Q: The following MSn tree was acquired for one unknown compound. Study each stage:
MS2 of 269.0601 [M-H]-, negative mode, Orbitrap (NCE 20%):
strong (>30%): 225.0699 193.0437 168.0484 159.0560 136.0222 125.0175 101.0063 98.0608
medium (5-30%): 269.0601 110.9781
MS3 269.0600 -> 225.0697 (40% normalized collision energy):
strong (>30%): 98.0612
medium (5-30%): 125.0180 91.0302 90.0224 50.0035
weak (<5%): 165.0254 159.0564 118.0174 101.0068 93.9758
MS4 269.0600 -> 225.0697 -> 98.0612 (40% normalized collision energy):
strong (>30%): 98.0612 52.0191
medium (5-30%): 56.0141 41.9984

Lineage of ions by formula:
C11H13N2O4S- -(CO2)-> C10H13N2O2S- -(C5H5NOS)-> C5H8NO-
Identify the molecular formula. C11H14N2O4S. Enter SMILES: C(c1csnc1OC)N(C)C(=O)C1(C(=O)O)CC1.
